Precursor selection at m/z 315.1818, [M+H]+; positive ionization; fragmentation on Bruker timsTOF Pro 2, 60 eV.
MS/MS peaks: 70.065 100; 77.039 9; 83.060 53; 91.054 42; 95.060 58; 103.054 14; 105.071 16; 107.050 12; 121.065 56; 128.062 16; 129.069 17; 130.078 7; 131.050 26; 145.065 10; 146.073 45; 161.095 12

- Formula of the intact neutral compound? C17H22N4O2
- Best-matching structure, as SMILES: c1(OC)ccc(C2CCCN2C(=O)NCc2c[nH]nc2C)cc1
- Compound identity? 2-(4-methoxyphenyl)-N-[(3-methyl-1H-pyrazol-4-yl)methyl]pyrrolidine-1-carboxamide
